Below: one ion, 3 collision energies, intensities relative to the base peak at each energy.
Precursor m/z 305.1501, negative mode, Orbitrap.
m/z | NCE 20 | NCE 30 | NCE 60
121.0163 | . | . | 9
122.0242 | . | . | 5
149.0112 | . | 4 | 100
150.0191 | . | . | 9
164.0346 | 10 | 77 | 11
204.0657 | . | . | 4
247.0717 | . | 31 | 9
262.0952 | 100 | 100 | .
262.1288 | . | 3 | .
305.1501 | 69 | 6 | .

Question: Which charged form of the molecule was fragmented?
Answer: [M-H]-
Question: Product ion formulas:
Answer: 262.0952 C13H14N2O4-, 247.0717 C12H11N2O4-, 164.0346 C8H6NO3-
Question: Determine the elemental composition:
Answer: C16H22N2O4
Question: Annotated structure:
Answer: O(c1ccc(NC(=O)C2CCCC(=O)N2)cc1OC)C(C)C
